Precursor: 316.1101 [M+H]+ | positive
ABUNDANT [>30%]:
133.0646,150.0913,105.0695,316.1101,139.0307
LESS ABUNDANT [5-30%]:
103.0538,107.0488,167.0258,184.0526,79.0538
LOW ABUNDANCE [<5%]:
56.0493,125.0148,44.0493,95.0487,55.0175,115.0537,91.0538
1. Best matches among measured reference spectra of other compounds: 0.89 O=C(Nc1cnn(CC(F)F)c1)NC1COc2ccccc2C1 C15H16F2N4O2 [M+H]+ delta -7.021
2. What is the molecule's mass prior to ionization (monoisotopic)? 315.1026
3. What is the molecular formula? C18H18ClNO2
4. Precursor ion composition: C18H19ClNO2+
5. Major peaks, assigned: 150.0913 C9H12NO+; 133.0646 C9H9O+; 105.0695 C8H9+
6. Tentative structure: C(NC(=O)CCc1cccc(Cl)c1)C1COc2ccccc21
7. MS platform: Orbitrap ID-X
8. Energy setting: NCE 20/30/60 merged
